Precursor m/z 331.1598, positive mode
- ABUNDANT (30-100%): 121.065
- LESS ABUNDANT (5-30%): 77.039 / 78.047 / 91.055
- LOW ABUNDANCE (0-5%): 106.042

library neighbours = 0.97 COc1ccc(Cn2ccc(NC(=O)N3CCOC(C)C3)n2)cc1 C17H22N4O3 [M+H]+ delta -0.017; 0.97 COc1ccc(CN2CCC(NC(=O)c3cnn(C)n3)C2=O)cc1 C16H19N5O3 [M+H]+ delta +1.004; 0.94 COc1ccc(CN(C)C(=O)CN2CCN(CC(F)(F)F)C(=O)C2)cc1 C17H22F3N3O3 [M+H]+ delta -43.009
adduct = [M+H]+
neutral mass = 330.1514
formula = C17H22N4OS
diagnostic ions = 121.065 = methoxybenzyl; 91.055 = benzyl/tropylium; 77.039 = phenyl
smiles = COc1ccc(CN2CCN(c3nnc(C4CC4)s3)CC2)cc1
instrument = Bruker timsTOF Pro 2
collision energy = 60 eV
ccs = 185.0
